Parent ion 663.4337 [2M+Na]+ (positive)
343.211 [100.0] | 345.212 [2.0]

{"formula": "C17H28N4O2", "instrument": "Bruker timsTOF Pro 2", "collision_energy": "stepped 20/40/60 eV", "ccs": "255.9"}
